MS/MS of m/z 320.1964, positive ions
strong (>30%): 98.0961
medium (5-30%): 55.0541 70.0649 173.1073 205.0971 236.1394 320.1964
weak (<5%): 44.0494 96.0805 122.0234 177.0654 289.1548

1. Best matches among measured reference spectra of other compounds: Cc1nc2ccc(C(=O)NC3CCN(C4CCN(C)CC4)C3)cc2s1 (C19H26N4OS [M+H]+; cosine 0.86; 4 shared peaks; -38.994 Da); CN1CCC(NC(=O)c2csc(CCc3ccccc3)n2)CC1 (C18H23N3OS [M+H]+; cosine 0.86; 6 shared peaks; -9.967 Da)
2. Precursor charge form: [M+H]+
3. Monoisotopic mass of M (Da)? 319.1896
4. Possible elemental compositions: C17H25N3O3 (-1.5 ppm), C11H26N7O2P (+1.8 ppm), C12H25F4N3O2 (+2.6 ppm), C10H22FN9O2 (+3.4 ppm); 8 CHNOPSFCl formulas within 5 ppm
5. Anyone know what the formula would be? C17H25N3O3
6. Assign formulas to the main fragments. 289.1548 C16H21N2O3+; 236.1394 C12H18N3O2+; 205.0971 C11H13N2O2+; 173.1073 C11H13N2+; 98.0961 C6H12N+; 96.0805 C6H10N+; 70.0649 C4H8N+; 55.0541 C4H7+
7. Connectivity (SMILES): CN1CCC(NC(=O)c2ccnc(OC3CCOCC3)c2)CC1
8. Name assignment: N-(1-methylpiperidin-4-yl)-2-(oxan-4-yloxy)pyridine-4-carboxamide
9. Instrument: Orbitrap ID-X
10. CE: 45% (normalized)
